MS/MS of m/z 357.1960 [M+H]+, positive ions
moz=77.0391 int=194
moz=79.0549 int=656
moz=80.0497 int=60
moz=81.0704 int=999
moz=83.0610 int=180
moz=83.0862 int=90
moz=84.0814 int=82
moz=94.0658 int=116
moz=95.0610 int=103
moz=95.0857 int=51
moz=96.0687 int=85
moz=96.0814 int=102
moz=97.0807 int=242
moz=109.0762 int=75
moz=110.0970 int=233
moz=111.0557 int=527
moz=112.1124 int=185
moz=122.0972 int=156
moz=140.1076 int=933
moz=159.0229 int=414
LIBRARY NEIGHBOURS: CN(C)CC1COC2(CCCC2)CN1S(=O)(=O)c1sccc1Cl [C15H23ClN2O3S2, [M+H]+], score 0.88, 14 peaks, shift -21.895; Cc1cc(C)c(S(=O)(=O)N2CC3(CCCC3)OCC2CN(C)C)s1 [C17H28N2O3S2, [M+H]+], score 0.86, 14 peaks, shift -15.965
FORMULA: C16H28N4O3S
FRAGMENTS: 140.1076 C8H14NO+; 81.0704 C6H9+; 79.0549 C6H7+
GROUPS: tertiary amine, sulfonamide, morpholine, pyrazole
SMILES: Cc1cnn(C)c1S(=O)(=O)N1CC2(CCCC2)OCC1CN(C)C
INSTRUMENT: Bruker timsTOF Pro 2
COLLISION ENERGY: 60 eV
CCS: 178.8
